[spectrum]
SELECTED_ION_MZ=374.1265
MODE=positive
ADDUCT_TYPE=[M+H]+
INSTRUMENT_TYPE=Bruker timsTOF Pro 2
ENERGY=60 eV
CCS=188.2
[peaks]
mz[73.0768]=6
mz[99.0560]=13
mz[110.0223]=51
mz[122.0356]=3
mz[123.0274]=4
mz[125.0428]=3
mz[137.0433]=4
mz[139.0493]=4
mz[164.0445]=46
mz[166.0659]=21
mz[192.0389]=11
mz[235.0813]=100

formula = C15H18F3N5OS
name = 1-(2-{4H,5H,6H,7H-thieno[3,2-c]pyridin-5-yl}ethyl)-3-[1-(2,2,2-trifluoroethyl)-1H-pyrazol-4-yl]urea
smiles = O=C(NCCN1CCc2sccc2C1)Nc1cnn(CC(F)(F)F)c1
